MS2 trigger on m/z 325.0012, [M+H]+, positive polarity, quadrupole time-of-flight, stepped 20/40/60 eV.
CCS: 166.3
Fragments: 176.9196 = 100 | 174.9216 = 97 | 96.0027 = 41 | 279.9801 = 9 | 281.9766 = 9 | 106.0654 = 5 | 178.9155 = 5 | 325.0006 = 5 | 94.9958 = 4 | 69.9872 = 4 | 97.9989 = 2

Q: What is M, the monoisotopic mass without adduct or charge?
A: 323.9932
Q: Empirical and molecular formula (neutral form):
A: C13H13BrN2OS
Q: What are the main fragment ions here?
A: 279.9801 C12H11BrNS+; 174.9216 C5H4BrS+; 106.0654 C7H8N+; 96.0027 C5H4S+; 94.9958 C5H3S+
Q: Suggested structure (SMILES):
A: NC(=O)C(NCc1csc(Br)c1)c1ccccc1
